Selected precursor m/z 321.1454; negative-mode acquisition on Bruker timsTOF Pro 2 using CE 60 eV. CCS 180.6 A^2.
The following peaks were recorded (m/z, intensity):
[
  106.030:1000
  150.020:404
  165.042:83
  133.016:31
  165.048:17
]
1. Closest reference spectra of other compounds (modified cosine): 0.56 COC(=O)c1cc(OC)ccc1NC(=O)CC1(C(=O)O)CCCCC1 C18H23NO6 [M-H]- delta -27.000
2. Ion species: [M-H]-
3. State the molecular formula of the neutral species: C16H22N2O5
4. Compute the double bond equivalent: 7
5. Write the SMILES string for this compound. COC(=O)c1ccc(NC(=O)N(C)C2(CO)CCC2)c(OC)c1
